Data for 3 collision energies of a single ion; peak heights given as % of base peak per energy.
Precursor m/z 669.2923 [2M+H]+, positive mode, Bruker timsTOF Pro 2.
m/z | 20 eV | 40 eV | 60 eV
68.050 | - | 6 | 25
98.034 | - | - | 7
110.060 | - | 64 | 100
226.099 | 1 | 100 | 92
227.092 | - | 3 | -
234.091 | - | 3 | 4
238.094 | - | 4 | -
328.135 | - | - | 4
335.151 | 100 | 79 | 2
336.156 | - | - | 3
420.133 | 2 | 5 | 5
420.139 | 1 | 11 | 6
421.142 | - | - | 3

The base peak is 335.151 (C19H19N4O2+) when the collision energy is low and 110.060 (C6H8NO+) when it is high.
1. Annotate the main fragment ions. 335.151 C19H19N4O2+, 226.099 C13H12N3O+, 110.060 C6H8NO+, 68.050 C4H6N+
2. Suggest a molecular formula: C19H18N4O2
3. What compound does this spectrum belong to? N-[(3,5-dimethyl-1,2-oxazol-4-yl)methyl]-5-[(naphthalen-2-yl)methyl]-1,3,4-oxadiazol-2-amine
4. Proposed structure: C(c1ccc2ccccc2c1)c1nnc(NCc2c(C)noc2C)o1
